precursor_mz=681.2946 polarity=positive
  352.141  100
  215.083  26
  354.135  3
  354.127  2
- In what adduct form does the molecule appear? [2M+Na]+
- Neutral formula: C13H23N5O3S
- Which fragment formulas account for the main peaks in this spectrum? 352.141 C13H23N5NaO3S+, 215.083 C7H16N2NaO2S+
- 2D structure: CCn1cc(NC(=O)N(C)C2CCN(S(C)(=O)=O)CC2)cn1
- Which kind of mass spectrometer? Bruker timsTOF Pro 2
- Which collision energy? 60 eV
- Collision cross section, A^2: 244.1
